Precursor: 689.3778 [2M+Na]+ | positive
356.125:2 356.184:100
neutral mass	333.1940
formula	C19H27NO4
precursor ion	C38H54N2NaO8+
instrument	Bruker timsTOF Pro 2
collision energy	40 eV
ccs	260.6
